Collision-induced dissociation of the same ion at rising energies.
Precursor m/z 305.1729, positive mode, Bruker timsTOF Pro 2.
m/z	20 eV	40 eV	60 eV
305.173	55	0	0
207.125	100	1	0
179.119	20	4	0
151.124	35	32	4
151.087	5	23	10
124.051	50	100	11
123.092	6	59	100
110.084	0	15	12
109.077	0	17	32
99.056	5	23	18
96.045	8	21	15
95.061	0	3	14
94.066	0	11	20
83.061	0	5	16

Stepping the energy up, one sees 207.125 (C10H15N4O+) lose its lead to 123.092 (C7H11N2+).
ADDUCT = [M+H]+
FRAGMENTS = 207.125 C10H15N4O+; 151.087 C8H11N2O+; 124.051 C5H6N3O+; 123.092 C7H11N2+; 110.084 C6H10N2+; 109.077 C6H9N2+; 99.056 C4H7N2O+; 96.045 C5H6NO+
FORMULA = C14H20N6O2
SMILES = Cc1c(C(=O)NC2CCCC2Oc2cnn(C)c2)nnn1C
